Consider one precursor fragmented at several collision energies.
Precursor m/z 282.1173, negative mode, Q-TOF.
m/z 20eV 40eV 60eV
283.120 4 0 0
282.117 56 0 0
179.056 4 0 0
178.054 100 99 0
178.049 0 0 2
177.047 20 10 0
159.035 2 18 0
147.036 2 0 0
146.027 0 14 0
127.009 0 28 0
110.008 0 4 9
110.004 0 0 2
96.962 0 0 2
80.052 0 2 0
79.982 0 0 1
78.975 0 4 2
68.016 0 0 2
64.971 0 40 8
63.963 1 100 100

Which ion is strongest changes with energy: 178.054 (C6H12NO3S-) at the low end, 63.963 (O2S-) at the high end.
Adduct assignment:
[M-H]-
From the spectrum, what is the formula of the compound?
C14H21NO3S
Structure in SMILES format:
COC1CCC(NS(=O)(=O)Cc2ccccc2C)C1
